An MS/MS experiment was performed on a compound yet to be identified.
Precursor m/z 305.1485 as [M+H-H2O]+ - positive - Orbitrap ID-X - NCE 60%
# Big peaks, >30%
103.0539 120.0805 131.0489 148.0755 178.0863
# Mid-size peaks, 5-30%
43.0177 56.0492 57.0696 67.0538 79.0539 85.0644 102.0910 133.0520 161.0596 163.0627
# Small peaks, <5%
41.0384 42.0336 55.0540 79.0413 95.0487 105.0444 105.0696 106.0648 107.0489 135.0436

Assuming [M+H-H2O]+, what neutral mass results? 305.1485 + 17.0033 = 322.1518 Da.
Mass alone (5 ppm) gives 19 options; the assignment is C16H22N2O5, error -3.4 ppm, RDBE 7.
Observed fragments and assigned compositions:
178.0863 C10H12NO2+, loss of C6H9NO2
148.0755 C9H10NO+, loss of C7H11NO3
131.0489 C9H7O+, loss of C7H14N2O3
120.0805 C8H10N+, loss of C8H11NO4
103.0539 C8H7+, loss of C8H14N2O4
Formula C16H22N2O5 - structure C1Oc2ccc(C(C)(O)CNC(=O)NC3CCOCC3)cc2O1.
